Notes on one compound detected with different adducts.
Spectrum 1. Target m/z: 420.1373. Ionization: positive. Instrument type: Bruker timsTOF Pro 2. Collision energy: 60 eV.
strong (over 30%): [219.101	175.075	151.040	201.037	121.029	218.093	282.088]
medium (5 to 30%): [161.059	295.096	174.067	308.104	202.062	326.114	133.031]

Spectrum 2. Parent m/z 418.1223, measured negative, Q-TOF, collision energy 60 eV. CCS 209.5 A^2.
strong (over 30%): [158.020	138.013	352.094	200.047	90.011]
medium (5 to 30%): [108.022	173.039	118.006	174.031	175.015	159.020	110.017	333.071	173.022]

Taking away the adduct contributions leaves 419.1300 from 420.1373 as [M+H]+, 419.1296 from 418.1223 as [M-H]-.
Q: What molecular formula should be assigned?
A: C20H19F2N3O5
Q: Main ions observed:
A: from the [M-H]- precursor, 352.094 C18H14N3O5-; 333.071 C16H11F2N2O4-; 200.047 C10H6N3O2-; 174.031 C8H4N3O2-
Q: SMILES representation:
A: COc1cc(C(=O)Nc2ccc3oc(N4CCOCC4)nc3c2)ccc1OC(F)F
